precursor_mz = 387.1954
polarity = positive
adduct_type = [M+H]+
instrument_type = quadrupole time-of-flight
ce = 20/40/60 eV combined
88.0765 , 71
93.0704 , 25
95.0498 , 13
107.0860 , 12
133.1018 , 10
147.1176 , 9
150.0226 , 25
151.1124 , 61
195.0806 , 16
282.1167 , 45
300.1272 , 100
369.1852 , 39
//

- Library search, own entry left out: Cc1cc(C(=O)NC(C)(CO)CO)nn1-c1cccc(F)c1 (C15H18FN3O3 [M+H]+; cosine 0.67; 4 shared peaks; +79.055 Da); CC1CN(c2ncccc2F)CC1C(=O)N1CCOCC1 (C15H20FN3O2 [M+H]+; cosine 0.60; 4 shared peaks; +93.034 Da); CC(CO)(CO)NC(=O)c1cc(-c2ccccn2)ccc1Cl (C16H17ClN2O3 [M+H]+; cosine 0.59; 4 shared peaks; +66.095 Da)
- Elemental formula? C18H30N2O5S
- Which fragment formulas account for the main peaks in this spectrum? 369.1852 C18H29N2O4S+, 300.1272 C14H22NO4S+, 282.1167 C14H20NO3S+, 151.1124 C10H15O+, 88.0765 C4H10NO+
- Please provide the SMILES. O=C(CC12CC3CC(CC(O)(C3)C1)C2)NCCS(=O)(=O)N1CCOCC1
